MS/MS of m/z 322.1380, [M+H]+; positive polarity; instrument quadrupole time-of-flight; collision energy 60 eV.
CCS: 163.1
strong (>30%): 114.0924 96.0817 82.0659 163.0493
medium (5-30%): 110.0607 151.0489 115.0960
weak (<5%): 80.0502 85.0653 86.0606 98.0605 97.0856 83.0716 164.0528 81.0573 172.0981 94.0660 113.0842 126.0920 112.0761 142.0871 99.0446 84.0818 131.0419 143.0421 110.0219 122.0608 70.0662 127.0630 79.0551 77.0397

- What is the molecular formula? C13H18F3N3O3
- Can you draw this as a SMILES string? COCC1(C(=O)O)CCCN1Cc1nccn1CC(F)(F)F
- Identified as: 2-(methoxymethyl)-1-{[1-(2,2,2-trifluoroethyl)-1H-imidazol-2-yl]methyl}pyrrolidine-2-carboxylic acid
